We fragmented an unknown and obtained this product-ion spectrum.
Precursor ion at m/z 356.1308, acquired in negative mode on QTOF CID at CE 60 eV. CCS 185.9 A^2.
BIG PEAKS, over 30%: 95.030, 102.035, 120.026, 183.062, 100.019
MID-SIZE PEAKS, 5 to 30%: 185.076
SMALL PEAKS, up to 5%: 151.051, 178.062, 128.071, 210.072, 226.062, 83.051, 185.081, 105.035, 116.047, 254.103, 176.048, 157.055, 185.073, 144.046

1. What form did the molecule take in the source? [M-H]-
2. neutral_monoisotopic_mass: 357.1376
3. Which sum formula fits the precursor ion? C20H19FNO4-
4. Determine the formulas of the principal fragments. 183.062 C13H8F-, 120.026 C7H3FN-, 102.035 C7H4N-, 100.019 C7H2N-, 95.030 C6H4F-
5. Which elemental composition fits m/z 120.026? C7H3FN-
6. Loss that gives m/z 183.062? C7H11NO4
7. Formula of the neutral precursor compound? C20H20FNO4
8. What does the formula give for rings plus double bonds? 11
9. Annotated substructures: carboxylic acid, amide, benzene ring, aryl fluoride
10. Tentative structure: CC1CC(C(=O)NC(c2ccccc2)c2ccc(F)cc2)OC1C(=O)O
